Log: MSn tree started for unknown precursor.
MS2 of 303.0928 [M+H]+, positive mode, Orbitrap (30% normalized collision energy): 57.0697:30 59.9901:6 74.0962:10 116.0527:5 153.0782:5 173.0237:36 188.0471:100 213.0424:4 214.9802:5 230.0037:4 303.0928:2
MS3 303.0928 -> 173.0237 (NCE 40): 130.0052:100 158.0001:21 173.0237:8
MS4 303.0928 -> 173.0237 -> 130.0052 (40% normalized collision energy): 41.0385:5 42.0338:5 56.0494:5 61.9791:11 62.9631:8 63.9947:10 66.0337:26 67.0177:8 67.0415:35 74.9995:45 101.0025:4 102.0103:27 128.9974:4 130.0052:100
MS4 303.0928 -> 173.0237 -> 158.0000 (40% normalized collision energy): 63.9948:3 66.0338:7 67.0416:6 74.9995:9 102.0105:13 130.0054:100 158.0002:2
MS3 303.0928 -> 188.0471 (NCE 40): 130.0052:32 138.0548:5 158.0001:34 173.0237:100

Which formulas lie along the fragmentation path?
C13H20ClN2O2S+ -(C6H12NS)-> C7H8ClNO2+ -(C2H3O)-> C5H5ClNO+
C13H20ClN2O2S+ -(C6H12NS)-> C7H8ClNO2+ -(CH3)-> C6H5ClNO2+
C13H20ClN2O2S+ -(C5H9NS)-> C8H11ClNO2+
FORMULA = C13H19ClN2O2S
SMILES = COc1cc(NC(=S)NCC(C)C)c(OC)cc1Cl
